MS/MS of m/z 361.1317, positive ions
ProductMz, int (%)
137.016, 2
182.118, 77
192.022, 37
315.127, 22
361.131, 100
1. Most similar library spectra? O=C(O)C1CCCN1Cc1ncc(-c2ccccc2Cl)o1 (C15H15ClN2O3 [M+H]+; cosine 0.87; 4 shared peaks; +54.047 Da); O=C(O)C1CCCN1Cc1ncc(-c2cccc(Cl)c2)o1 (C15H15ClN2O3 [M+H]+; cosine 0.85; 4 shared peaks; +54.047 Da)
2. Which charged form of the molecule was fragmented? [M+H]+
3. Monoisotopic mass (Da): 360.1241
4. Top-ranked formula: C19H21ClN2O3
5. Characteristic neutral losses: CH2O2 (formic acid (or H2O + CO)) to 315.127
6. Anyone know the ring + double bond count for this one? 10
7. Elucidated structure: O=C(O)C1CC2CCCCC2N1Cc1ncc(-c2cccc(Cl)c2)o1
8. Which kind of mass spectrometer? Bruker timsTOF Pro 2
9. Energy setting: 20 eV
10. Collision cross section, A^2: 188.7
